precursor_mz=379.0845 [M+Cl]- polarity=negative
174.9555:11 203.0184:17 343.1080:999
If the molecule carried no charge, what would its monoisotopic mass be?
344.1152
Formula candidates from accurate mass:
C16H17ClN6O (-0.4 ppm), C15H27Cl2FOS (+2.1 ppm), C14H21FN4OS2 (+3.0 ppm), C14H21N2O6P (+4.0 ppm); 42 CHNOPSFCl formulas within 5 ppm
What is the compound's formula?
C16H17ClN6O
Exercise: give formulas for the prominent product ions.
343.1080 C16H16ClN6O-
Deduced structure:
Cc1nn(C)cc1C(=O)NCCc1nc(-c2ccc(Cl)cc2)n[nH]1
Instrument:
Orbitrap ID-X
CE:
NCE 15%
